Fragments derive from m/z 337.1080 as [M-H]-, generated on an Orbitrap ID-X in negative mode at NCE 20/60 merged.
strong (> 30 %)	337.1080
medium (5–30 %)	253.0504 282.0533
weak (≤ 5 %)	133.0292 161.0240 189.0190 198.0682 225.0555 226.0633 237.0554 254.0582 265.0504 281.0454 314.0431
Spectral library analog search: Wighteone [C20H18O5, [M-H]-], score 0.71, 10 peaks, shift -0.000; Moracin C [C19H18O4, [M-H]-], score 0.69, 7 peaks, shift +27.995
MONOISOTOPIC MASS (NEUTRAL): 338.1154
Write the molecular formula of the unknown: C20H18O5
What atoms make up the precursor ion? C20H17O5-
How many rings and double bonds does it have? 12
Structural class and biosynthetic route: Shikimates and Phenylpropanoids / Isoflavonoids
Compound: Lupiwighteone
SMILES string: C(Cc1c(O)cc(O)c2c(=O)c(-c3ccc(O)cc3)coc12)=C(C)C
Family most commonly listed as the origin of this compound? Fabaceae
